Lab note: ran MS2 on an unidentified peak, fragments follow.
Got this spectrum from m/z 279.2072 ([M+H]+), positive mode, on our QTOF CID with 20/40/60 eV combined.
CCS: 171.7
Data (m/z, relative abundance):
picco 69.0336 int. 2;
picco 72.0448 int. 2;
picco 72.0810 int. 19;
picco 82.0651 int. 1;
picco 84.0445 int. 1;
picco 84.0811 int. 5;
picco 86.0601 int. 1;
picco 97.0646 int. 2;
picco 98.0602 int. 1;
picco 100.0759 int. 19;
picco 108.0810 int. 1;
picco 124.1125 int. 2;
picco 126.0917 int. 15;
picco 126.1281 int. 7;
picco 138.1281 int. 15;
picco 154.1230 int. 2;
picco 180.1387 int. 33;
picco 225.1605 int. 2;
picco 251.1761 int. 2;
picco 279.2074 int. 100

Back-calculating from [M+H]+, 279.2072 - 1.0073 yields a neutral mass of 278.1999 Da.
Tolerance 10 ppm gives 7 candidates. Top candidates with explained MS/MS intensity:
C9H26N8S -0.7 ppm, 40%
C16H26N2O2 +1.8 ppm, 100%
C9H23FN8O +7.3 ppm, 96%
The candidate C16H26N2O2 wins on explained fragment intensity; error +1.8 ppm, RDBE 5.
Sub-formulas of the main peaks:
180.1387 C11H18NO+, loss of C5H9NO
138.1281 C9H16N+, loss of C7H11NO2
126.1281 C8H16N+, loss of C8H11NO2
126.0917 C7H12NO+, loss of C9H15NO
100.0759 C5H10NO+, loss of C11H17NO
84.0811 C5H10N+, loss of C11H17NO2
72.0810 C4H10N+, loss of C12H17NO2
Solution: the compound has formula C16H26N2O2 and SMILES O=C(C1CN(C2CCOC2)C1)N(C1CCC1)C1CCC1.
Alternative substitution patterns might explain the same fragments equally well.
